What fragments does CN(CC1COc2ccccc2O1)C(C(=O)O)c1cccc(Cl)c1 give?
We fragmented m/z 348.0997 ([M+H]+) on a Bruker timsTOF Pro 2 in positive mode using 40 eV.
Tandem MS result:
over 30%: m/z 302.095,194.074,169.006,141.011,113.016,77.040
5 to 30%: m/z 180.103,125.016
Collision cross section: 176.1
